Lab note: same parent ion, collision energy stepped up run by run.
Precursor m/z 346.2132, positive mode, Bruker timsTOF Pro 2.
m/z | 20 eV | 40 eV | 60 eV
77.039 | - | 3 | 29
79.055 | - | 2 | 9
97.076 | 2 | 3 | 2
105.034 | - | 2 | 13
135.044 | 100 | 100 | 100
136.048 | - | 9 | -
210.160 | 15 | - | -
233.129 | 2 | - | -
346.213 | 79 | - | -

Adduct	[M+H]+
Formula	C19H27N3O3
Name	2-{4-[(1,3-dioxaindan-5-yl)methyl]piperazin-1-yl}-N-(1-cyclopropylethyl)acetamide
Smiles	CC(NC(=O)CN1CCN(Cc2ccc3c(c2)OCO3)CC1)C1CC1
